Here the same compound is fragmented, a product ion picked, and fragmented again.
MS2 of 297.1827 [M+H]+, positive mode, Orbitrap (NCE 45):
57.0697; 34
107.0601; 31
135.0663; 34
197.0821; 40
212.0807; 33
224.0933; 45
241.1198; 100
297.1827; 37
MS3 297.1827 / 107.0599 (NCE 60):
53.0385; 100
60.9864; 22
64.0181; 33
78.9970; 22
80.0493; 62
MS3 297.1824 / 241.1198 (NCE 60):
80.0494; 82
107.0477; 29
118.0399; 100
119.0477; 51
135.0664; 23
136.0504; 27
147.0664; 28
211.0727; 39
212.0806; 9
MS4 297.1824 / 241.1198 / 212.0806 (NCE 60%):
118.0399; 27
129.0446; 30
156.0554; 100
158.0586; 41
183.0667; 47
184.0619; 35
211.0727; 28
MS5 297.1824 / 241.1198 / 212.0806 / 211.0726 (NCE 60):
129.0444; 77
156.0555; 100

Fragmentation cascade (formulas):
C16H21N6+, minus C10H14N4 gives C6H7N2+
C16H21N6+, minus C4H8 gives C12H13N6+, minus C2H5 gives C10H8N6+, minus H gives C10H7N6+
- Formula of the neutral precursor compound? C16H20N6
- What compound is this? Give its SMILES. n1cnc(Nc2cnn(CC(C)C)c2C2CC2)c2cc[nH]c12
